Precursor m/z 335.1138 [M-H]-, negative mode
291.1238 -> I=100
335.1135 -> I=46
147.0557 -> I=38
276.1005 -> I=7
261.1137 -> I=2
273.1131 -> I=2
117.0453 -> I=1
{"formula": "C18H16N4O3", "precursor_ion": "C18H15N4O3-", "smiles": "COc1ccc(Nc2nccc(Nc3cccc(C(=O)O)c3)n2)cc1", "instrument": "Orbitrap ID-X", "collision_energy": "NCE 20"}
